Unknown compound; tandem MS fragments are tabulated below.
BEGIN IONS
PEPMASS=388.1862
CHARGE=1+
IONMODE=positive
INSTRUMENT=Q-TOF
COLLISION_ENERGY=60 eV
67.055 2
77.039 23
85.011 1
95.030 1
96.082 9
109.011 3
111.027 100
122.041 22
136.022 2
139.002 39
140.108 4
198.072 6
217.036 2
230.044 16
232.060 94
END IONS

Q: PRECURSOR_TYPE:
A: [M+H]+
Q: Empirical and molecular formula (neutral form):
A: C21H26FN3OS
Q: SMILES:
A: CN1CCC(CC(=O)NC2CCCc3nc(-c4ccc(F)cc4)sc32)CC1
Q: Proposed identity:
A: N-[2-(4-fluorophenyl)-4,5,6,7-tetrahydro-1,3-benzothiazol-7-yl]-2-(1-methylpiperidin-4-yl)acetamide
